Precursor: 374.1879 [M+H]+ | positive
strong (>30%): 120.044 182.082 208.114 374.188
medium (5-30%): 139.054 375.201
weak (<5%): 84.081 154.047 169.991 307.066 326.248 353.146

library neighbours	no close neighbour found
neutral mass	373.1802
formula	C20H24FN3O3
fragments	208.114 C12H15FNO+; 120.044 C7H6NO+
smiles	c1cc(F)ccc1OCCN1CCC(Oc2ccnc(CNC(C)=O)c2)C1
instrument	Bruker timsTOF Pro 2
collision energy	20/40/60 eV combined
ccs	264.7
